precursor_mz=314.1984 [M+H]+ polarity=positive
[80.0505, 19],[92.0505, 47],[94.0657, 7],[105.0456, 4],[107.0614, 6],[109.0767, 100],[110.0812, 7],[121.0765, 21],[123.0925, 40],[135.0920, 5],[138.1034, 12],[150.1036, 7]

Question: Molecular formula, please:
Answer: C17H23N5O
Question: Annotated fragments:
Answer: 150.1036 C8H12N3+; 138.1034 C7H12N3+; 123.0925 C7H11N2+; 121.0765 C7H9N2+; 109.0767 C6H9N2+; 94.0657 C6H8N+; 92.0505 C6H6N+; 80.0505 C5H6N+
Question: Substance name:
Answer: (3R,4S)-4-(1,5-dimethyl-1H-pyrazol-4-yl)-N-methyl-N-[(pyridin-2-yl)methyl]pyrrolidine-3-carboxamide
Question: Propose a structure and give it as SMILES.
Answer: Cc1c(C2CNCC2C(=O)N(C)Cc2ccccn2)cnn1C
Question: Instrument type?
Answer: Bruker timsTOF Pro 2
Question: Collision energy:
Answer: 60 eV
Question: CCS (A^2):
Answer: 177.6
